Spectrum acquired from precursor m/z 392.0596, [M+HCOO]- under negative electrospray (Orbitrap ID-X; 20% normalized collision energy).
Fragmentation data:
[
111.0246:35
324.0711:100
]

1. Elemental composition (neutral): C15H14ClN5OS
2. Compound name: 1-{6-CHLORO-[1,2,4]TRIAZOLO[4,3-A]PYRIDIN-3-YL}-4-(THIOPHENE-3-CARBONYL)PIPERAZINE
3. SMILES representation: O=C(c1ccsc1)N1CCN(c2nnc3ccc(Cl)cn23)CC1
